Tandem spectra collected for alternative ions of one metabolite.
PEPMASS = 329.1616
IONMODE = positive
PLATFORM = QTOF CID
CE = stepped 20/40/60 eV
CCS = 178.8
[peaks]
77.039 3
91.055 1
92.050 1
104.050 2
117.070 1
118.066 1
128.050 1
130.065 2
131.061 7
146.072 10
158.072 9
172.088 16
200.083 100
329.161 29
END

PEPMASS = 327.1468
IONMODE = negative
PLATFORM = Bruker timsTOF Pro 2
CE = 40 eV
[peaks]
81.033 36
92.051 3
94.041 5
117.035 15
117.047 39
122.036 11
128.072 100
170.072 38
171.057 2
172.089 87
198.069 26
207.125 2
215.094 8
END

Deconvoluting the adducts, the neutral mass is 328.1543 from 329.1616 as [M+H]+, 328.1541 from 327.1468 as [M-H]-.
1. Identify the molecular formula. C17H20N4O3
2. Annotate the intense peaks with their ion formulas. from the [M+H]+ precursor, 200.083 C11H10N3O+; 172.088 C10H10N3+; 158.072 C9H8N3+; 146.072 C8H8N3+; 77.039 C6H5+
3. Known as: 3-methyl-1-[3-(4-phenyl-4H-1,2,4-triazol-3-yl)propanoyl]pyrrolidine-3-carboxylic acid
4. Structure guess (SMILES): CC1(C(=O)O)CCN(C(=O)CCc2nncn2-c2ccccc2)C1
